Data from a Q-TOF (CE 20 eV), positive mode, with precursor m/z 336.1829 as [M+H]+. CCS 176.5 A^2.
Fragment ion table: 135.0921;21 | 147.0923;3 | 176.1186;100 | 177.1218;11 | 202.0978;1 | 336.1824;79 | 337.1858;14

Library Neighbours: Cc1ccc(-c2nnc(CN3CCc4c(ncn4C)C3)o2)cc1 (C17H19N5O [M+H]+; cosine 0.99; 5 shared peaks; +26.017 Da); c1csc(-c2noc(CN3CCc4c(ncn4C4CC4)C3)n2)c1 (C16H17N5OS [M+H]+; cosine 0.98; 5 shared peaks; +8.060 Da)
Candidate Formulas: C19H21N5O (+3.0 ppm), C11H25F4N5S (-3.2 ppm), C11H25N7O3S (+5.0 ppm), C14H21F4N5 (+6.9 ppm); 25 CHNOPSFCl formulas within 10 ppm
Formula: C19H21N5O
Smiles: Cc1ccc(-c2nnc(CN3CCc4c(ncn4C4CC4)C3)o2)cc1
Name: 2-({1-cyclopropyl-1H,4H,5H,6H,7H-imidazo[4,5-c]pyridin-5-yl}methyl)-5-(4-methylphenyl)-1,3,4-oxadiazole
